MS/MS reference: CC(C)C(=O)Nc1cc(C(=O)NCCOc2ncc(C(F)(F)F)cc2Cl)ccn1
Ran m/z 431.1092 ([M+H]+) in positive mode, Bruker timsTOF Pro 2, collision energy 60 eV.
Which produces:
strong (>30%): 164.083 136.088 147.056
medium (5-30%): 121.040 94.053 109.077 273.004 93.045
